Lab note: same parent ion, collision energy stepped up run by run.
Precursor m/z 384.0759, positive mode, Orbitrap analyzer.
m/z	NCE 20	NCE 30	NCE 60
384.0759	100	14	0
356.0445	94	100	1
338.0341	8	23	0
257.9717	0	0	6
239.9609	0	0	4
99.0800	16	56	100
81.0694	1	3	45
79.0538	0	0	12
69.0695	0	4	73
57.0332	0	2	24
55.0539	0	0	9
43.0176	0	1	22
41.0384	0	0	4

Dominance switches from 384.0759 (C18H20Cl2NO4+) to 99.0800 (C6H11O+) across the collision energy range.
Adduct: [M+H]+
Formula: C18H19Cl2NO4
Smiles: CCOC(=O)c1cn(CC2CCOCC2)c2cc(Cl)cc(Cl)c2c1=O
